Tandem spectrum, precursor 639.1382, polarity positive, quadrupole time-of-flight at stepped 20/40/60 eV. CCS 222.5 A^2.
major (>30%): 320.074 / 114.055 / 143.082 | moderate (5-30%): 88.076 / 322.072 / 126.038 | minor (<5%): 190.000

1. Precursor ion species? [2M+H]+
2. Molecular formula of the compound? C11H17N3O4S2
3. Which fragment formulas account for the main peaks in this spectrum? 190.000 C6H8NO2S2+; 143.082 C6H11N2O2+; 114.055 C5H8NO2+; 88.076 C4H10NO+
4. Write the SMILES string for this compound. O=C(NCc1ccc(S(=O)(=O)NC)s1)N1CCOCC1
